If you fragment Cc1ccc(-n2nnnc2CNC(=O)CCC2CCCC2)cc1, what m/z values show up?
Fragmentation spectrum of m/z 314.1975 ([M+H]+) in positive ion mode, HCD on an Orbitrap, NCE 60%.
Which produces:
INTENSE [30-100%]: 79.0539	161.0821	133.0758	55.0540	145.0759	176.1183. MODERATE [5-30%]: 162.1026	107.0853	81.0695	91.0540	118.0648	163.1103	97.1008	219.1608	106.0648	119.0603	148.0867	109.0645	69.0695	149.1074.
